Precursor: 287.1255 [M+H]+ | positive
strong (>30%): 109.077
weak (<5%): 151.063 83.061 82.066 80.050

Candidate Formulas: C13H14N6O2 (+1.4 ppm), C8H17F3N6S (-1.8 ppm), C13H22N2OS2 (+3.0 ppm), C11H19N4O3P (-4.4 ppm); 34 CHNOPSFCl formulas within 10 ppm
Formula: C13H14N6O2
Fragments: 109.077 C6H9N2+
Name: 2-methoxy-5-{5-[1-(1-methyl-1H-pyrazol-4-yl)ethyl]-1,2,4-oxadiazol-3-yl}pyrazine
Smiles: COc1cnc(-c2noc(C(C)c3cnn(C)c3)n2)cn1
Instrument: Bruker timsTOF Pro 2
Collision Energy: 40 eV
Ccs: 167.2
